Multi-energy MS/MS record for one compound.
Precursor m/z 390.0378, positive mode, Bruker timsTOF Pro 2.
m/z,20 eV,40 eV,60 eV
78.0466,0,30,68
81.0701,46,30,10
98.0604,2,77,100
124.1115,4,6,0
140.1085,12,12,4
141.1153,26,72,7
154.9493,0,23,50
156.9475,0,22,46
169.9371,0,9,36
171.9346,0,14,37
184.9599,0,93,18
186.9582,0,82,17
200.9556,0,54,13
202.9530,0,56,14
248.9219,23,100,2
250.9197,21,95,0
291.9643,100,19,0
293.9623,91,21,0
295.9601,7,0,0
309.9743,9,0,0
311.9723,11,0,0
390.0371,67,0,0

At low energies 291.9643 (C9H11BrNO3S+) dominates the spectrum; 98.0604 (C5H8NO+) does so at high energies.
Question: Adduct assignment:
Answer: [M+H]+
Question: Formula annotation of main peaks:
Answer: 291.9643 C9H11BrNO3S+, 248.9219 C7H6BrO3S+, 184.9599 C7H6BrO+, 169.9371 C6H3BrO+, 154.9493 C6H4Br+, 141.1153 C8H15NO+, 140.1085 C8H14NO+, 98.0604 C5H8NO+
Question: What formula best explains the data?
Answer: C15H20BrNO4S
Question: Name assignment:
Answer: 4-(3-bromo-4-methoxybenzenesulfonyl)-octahydro-2H-1,4-benzoxazine
Question: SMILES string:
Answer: COc1ccc(S(=O)(=O)N2CCOC3CCCCC32)cc1Br
